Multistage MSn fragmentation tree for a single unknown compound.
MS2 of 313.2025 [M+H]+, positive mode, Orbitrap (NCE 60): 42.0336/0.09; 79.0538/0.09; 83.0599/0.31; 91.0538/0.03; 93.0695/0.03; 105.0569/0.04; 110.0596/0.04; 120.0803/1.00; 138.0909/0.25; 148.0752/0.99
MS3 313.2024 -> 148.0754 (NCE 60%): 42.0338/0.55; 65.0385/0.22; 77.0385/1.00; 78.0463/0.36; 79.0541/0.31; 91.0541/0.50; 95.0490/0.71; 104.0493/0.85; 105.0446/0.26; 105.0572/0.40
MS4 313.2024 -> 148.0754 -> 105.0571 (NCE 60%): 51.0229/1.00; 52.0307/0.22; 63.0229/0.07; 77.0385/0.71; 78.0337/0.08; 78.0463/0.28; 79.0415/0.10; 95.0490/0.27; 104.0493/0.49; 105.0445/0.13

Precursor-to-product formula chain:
C18H25N4O+ -(C9H15N3)-> C9H10NO+ -(C2H3O)-> C7H7N+
Which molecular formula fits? C18H24N4O. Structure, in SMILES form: CN(C)c1cccc(C(=O)N2CCCCC2c2ccnn2C)c1.
